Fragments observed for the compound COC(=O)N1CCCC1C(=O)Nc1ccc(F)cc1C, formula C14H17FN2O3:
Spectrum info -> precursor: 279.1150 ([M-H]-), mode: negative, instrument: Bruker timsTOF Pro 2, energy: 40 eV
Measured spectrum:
124.056 | 9; 134.039 | 3; 139.051 | 16; 150.036 | 34; 176.051 | 11; 201.047 | 4; 201.083 | 4; 219.058 | 100; 219.094 | 5; 229.078 | 13; 247.090 | 4
